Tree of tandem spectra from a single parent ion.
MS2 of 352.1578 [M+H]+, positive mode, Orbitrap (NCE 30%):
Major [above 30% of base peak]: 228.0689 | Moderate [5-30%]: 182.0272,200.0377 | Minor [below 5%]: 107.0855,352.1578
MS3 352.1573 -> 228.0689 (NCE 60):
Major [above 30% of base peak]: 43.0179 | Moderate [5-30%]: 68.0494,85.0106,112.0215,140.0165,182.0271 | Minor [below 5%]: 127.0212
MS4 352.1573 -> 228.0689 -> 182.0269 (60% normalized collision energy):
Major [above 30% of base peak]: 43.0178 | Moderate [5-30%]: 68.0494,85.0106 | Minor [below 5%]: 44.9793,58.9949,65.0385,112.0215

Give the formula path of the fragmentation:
C18H26NO4S+ -(C8H12O)-> C10H14NO3S+ -(C2H6O)-> C8H8NO2S+
Formula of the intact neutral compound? C18H25NO4S. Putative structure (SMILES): CCOC(=O)c1c(NC(=O)CCC2CCCC2)sc(C(C)=O)c1C.
